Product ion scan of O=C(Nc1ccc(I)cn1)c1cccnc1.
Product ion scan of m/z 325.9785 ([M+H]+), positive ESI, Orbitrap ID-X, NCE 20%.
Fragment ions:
> 30 % | 325.979 [C11H9IN3O+]
5–30 % | 80.049 [C5H6N+],307.968 [C11H7IN3+]
≤ 5 % | 106.028 [C6H4NO+],198.066 [C11H8N3O+],199.074 [C11H9N3O+]
